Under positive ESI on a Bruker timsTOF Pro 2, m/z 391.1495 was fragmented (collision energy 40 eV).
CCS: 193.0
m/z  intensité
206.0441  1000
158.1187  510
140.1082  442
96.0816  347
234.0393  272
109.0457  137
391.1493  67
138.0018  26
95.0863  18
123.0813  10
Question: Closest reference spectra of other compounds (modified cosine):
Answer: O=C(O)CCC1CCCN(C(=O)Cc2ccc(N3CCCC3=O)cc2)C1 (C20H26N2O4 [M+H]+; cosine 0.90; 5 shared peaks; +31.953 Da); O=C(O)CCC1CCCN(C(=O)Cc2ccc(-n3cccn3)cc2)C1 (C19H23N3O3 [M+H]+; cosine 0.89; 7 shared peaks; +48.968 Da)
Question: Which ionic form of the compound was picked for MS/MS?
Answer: [M+H]+
Question: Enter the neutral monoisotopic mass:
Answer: 390.1413
Question: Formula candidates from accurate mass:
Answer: C20H23FN2O3S (+2.3 ppm), C12H27FN4O5S2 (+3.9 ppm), C13H24ClN8O2P (-6.7 ppm), C17H33Cl2FS2 (+9.6 ppm); 137 CHNOPSFCl formulas within 10 ppm
Question: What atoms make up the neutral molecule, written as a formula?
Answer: C20H23FN2O3S
Question: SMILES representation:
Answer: O=C(O)CCC1CCCN(C(=O)Cc2csc(Cc3ccc(F)cc3)n2)C1
